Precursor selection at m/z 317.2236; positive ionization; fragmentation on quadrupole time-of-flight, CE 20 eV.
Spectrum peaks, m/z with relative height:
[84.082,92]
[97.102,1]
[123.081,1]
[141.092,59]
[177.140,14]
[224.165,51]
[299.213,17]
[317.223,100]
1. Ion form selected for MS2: [M+H]+
2. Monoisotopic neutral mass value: 316.2151
3. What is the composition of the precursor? C19H29N2O2+
4. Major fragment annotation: 299.213 C19H27N2O+; 224.165 C13H22NO2+; 177.140 C11H17N2+; 141.092 C8H13O2+; 84.082 C5H10N+
5. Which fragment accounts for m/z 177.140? C11H17N2+
6. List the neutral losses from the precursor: H2O (water) to 299.213
7. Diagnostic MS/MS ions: 84.082 = tetrahydropyridinium (piperidine type)
8. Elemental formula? C19H28N2O2
9. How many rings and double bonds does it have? 7
10. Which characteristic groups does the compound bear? amide; aniline nitrogen; benzene ring; piperidine
11. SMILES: CCC1CC(C(=O)N2CCCC(Nc3ccccc3)C2)CCO1
